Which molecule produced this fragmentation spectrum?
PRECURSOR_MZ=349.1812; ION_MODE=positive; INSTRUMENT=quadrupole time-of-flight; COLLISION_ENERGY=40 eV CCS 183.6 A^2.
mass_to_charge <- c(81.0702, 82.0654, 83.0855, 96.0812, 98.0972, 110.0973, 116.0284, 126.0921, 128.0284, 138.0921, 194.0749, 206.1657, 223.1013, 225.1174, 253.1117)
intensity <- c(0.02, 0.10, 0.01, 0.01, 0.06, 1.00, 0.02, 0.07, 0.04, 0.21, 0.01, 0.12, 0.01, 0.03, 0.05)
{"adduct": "[M+H]+", "formula": "C16H24N6OS", "smiles": "n1nc(NC(=O)CN2CCCCC2Cn2nc(C)cc2C)sc1C"}
